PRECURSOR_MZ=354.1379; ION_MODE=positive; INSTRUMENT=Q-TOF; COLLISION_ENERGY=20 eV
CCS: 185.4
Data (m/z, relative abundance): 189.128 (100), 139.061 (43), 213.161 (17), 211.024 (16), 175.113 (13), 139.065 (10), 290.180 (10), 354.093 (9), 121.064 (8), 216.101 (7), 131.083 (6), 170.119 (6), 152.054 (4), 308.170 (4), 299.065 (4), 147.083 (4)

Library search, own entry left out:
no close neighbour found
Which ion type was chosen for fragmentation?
[M+H]+
Which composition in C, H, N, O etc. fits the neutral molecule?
C17H23NO5S
Which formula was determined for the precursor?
C17H24NO5S+
Inferred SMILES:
O=C(O)CC1CCCCN1S(=O)(=O)CCc1ccc2c(c1)CCO2
